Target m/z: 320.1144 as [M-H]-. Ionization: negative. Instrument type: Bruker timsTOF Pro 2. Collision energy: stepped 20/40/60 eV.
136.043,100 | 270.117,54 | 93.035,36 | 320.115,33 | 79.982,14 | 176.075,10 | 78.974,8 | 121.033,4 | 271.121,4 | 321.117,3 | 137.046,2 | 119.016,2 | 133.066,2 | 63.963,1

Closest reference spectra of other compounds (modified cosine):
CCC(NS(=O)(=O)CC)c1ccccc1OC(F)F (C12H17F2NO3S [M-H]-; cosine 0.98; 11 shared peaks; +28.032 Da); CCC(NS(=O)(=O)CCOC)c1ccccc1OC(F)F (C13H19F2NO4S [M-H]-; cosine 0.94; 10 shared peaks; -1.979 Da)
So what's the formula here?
C14H21F2NO3S
Can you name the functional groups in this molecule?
sulfonamide, benzene ring
What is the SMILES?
CCCCS(=O)(=O)NC(CC)c1ccccc1OC(F)F
